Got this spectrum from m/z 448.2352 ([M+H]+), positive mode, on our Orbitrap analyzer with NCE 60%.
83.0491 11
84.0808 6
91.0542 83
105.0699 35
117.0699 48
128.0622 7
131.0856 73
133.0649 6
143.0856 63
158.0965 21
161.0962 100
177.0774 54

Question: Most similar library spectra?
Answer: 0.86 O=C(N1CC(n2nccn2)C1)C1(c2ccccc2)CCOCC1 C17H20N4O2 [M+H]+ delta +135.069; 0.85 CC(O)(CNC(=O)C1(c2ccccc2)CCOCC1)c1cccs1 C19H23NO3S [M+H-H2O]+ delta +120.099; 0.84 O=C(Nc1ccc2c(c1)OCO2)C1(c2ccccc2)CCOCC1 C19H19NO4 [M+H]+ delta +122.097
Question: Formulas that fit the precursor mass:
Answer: C18H35F2NO9 (-0.1 ppm), C15H38N5O6PS (-0.3 ppm), C25H29N5O3 (+2.0 ppm); 60 CHNOPSFCl formulas within 5 ppm
Question: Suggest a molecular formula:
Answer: C25H29N5O3
Question: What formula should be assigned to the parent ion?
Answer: C25H30N5O3+
Question: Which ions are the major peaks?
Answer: 177.0774 C8H9N4O+, 161.0962 C11H13O+, 158.0965 C11H12N+, 143.0856 C11H11+, 131.0856 C10H11+, 117.0699 C9H9+, 105.0699 C8H9+, 91.0542 C7H7+
Question: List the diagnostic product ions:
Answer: 84.0808 = tetrahydropyridinium (piperidine type)
Question: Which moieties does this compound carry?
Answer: amide; benzene ring; piperidine; pyrazole; pyrimidine
Question: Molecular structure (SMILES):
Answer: n1cc(-c2cnc(OC3CCN(C(=O)C4(c5ccccc5)CCOCC4)CC3)nc2)cn1C
